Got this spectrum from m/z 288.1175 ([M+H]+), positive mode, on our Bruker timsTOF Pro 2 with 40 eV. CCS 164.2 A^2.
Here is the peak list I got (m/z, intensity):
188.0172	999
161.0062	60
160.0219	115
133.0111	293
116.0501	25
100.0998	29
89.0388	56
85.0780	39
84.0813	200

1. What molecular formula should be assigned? C15H17N3OS
2. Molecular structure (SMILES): CN(C)C1CN(C(=O)c2ncsc2-c2ccccc2)C1
